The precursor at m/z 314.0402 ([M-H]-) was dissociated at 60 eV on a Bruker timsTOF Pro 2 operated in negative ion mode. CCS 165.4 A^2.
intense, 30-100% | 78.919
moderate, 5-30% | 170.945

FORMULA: C13H18BrNO3
FRAGMENTS: 170.945 C6H4BrO-, 78.919 Br-
SMILES: CCC(C)(CO)NC(=O)COc1ccc(Br)cc1
